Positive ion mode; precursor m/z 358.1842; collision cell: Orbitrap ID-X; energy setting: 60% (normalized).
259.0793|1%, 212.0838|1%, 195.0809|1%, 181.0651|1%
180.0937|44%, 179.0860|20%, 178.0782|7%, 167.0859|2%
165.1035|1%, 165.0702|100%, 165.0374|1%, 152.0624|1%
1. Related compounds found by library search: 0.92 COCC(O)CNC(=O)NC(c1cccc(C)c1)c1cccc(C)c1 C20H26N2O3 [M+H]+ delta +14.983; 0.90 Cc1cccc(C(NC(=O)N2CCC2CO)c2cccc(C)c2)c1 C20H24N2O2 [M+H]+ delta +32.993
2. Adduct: [M+H]+
3. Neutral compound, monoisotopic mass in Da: 357.1763
4. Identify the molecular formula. C21H27NO2S
5. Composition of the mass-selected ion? C21H28NO2S+
6. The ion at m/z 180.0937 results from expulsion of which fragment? C7H16NO2S
7. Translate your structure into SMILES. c1cc(C(NC2CCCCC2)c2cccc(S(C)(=O)=O)c2)ccc1C
